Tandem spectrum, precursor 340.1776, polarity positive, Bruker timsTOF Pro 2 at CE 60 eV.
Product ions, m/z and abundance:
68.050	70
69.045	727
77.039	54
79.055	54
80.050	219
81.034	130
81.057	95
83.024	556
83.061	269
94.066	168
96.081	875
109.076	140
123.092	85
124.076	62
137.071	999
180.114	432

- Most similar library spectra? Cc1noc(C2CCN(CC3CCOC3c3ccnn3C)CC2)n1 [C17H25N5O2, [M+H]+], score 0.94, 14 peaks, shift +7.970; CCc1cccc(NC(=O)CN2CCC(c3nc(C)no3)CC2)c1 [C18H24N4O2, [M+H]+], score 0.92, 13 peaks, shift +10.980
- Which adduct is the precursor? [M+H]+
- Which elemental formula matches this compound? C18H21N5O2
- Formula, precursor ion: C18H22N5O2+
- Assigned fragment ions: 180.114 C9H14N3O+; 137.071 C7H9N2O+; 96.081 C6H10N+; 83.024 C3H3N2O+; 69.045 C3H5N2+
- What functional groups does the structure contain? amide, tertiary amine, nitrile, benzene ring, piperidine
- Any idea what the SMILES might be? Cc1noc(C2CCN(CCC(=O)Nc3ccccc3C#N)CC2)n1
